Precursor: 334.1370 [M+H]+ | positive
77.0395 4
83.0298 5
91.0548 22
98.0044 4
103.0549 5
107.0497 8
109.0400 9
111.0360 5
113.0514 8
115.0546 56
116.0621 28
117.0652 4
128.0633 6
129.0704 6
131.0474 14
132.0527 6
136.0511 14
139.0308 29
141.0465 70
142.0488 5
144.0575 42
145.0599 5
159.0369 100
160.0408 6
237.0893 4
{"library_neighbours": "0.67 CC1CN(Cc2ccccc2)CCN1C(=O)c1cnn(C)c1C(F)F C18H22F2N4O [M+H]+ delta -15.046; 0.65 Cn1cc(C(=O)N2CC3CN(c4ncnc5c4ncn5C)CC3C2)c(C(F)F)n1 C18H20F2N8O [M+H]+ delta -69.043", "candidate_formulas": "C17H17F2N3O2 (+2.5 ppm), C12H18ClF2N7 (+5.1 ppm), C9H25Cl2N7S (+8.4 ppm); 54 CHNOPSFCl formulas within 10 ppm", "formula": "C17H17F2N3O2", "precursor_ion": "C17H18F2N3O2+", "fragments": "159.0369 C6H5F2N2O+; 136.0511 C6H6N3O+; 115.0546 C9H7+", "smiles": "Cn1cc(C(=O)N2Cc3ccc(O)cc3C3(CC3)C2)c(C(F)F)n1", "instrument": "Bruker timsTOF Pro 2", "collision_energy": "60 eV", "ccs": "175.5"}
